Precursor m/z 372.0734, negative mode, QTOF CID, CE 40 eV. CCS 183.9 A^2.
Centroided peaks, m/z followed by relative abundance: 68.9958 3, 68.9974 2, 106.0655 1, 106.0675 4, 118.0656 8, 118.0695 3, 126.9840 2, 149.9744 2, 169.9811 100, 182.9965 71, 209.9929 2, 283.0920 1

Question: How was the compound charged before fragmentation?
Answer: [M-H]-
Question: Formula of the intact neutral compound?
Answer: C16H15ClF3N3O2
Question: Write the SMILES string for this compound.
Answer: O=C(c1cnc(OCC(F)(F)F)c(Cl)c1)N1CCCC1c1ccc[nH]1
